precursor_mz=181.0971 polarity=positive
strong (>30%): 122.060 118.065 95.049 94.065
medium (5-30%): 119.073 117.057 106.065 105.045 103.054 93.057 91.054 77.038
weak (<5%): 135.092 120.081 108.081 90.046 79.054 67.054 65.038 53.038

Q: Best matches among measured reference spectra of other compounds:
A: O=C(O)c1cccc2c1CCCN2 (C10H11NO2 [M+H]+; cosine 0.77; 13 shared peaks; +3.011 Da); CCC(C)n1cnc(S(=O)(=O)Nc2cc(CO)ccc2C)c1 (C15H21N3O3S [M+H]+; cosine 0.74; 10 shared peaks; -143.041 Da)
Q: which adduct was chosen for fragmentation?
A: [M+H]+
Q: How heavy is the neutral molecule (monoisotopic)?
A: 180.0899
Q: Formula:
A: C9H12N2O2
Q: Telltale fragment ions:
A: 120.081 = phenylalanine immonium; 91.054 = benzyl/tropylium; 77.038 = phenyl
Q: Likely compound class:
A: Carboxylic acids and derivatives / Amino acids, peptides, and analogues
Q: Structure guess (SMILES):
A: Nc1ccc(CC(N)C(=O)O)cc1
Q: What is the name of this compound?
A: 4-Amino-L-Phenylalanine
Q: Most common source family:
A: Streptomycetaceae
Q: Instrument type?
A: Orbitrap ID-X
Q: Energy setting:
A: 60% (normalized)
